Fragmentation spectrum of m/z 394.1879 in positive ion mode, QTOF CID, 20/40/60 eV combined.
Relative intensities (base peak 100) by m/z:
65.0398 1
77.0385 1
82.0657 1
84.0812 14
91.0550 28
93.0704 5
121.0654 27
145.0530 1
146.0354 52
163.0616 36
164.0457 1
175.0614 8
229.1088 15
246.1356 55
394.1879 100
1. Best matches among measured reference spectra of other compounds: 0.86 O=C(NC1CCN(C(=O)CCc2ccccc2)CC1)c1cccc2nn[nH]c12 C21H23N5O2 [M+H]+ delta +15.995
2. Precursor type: [M+H]+
3. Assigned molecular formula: C21H23N5O3
4. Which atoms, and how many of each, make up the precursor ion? C21H24N5O3+
5. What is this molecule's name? N-{1-[2-(2-methoxyphenyl)acetyl]piperidin-4-yl}imidazo[1,2-a]pyrimidine-2-carboxamide
6. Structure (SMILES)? COc1ccccc1CC(=O)N1CCC(NC(=O)c2cn3cccnc3n2)CC1
